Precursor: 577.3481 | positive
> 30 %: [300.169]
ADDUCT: [2M+Na]+
NEUTRAL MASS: 277.1790
FORMULA: C15H23N3O2
FRAGMENTS: 300.169 C15H23N3NaO2+
INSTRUMENT: Bruker timsTOF Pro 2
COLLISION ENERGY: 20 eV
CCS: 241.1
